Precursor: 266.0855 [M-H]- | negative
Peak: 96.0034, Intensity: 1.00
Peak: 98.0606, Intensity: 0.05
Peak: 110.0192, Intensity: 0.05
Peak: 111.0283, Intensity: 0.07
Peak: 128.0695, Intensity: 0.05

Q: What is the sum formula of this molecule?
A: C13H17NO3S
Q: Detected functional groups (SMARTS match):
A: carboxylic acid; amide; pyrrolidine; thiophene
Q: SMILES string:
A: CC(C(=O)N1CCC(C)(C(=O)O)C1)c1cccs1
Q: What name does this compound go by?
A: 3-methyl-1-[2-(thiophen-2-yl)propanoyl]pyrrolidine-3-carboxylic acid
Q: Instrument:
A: Bruker timsTOF Pro 2
Q: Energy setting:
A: 60 eV
Q: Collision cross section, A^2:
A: 177.4
